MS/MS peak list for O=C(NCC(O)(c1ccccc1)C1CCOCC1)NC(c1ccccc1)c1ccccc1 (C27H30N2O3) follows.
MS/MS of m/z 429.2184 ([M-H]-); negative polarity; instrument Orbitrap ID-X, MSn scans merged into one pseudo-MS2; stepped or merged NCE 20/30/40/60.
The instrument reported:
142.0869[100] C7H12NO2-; 220.1332[67] C13H18NO2-; 246.1124[51] C14H16NO3-; 110.0611[47]; 112.0766[46] C6H10NO-; 208.0761[45] C14H10NO-; 102.0349[43] C7H4N-; 41.9980[38] CNO-; 140.0712[30] C7H10NO2-; 429.2171[28] C27H29N2O3-; 189.0917[24] C12H13O2-; 74.0245[21]
